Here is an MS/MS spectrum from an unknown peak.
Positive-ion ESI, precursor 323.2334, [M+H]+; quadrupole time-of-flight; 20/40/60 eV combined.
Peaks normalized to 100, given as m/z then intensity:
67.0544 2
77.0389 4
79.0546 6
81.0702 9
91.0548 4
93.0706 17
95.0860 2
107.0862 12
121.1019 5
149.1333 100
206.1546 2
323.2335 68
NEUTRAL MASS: 322.2256
PRECURSOR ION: C18H31N2O3+
FRAGMENTS: 149.1333 C11H17+; 107.0862 C8H11+; 93.0706 C7H9+
FORMULA: C18H30N2O3
RDBE: 5
GROUPS: urea
SMILES: CN(CC12CC3CC(CC(C3)C1)C2)C(=O)NCC1COCCO1
